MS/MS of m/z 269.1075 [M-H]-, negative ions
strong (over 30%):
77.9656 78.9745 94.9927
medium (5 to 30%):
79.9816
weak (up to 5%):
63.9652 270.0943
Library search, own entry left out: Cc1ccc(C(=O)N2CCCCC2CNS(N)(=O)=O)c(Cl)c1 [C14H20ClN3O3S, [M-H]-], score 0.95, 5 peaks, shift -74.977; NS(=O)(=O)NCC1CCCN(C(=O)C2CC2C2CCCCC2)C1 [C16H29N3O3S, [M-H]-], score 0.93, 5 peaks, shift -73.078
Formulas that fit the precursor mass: C11H18N4O2S (-1.0 ppm), C9H12F2N8 (-1.9 ppm), C10H22O6S (+4.0 ppm), C10H23ClN2O2S (-7.8 ppm), C8H20Cl2N6 (+7.9 ppm); 23 CHNOPSFCl formulas within 10 ppm
Which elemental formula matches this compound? C11H18N4O2S
Fragment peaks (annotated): 94.9927 H3N2O2S-, 78.9745 HNO2S-, 77.9656 NO2S-
Putative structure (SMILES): Cc1cccc(N2CCC(NS(N)(=O)=O)CC2)n1
Instrument: Bruker timsTOF Pro 2
Energy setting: 40 eV
Collision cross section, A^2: 168.3
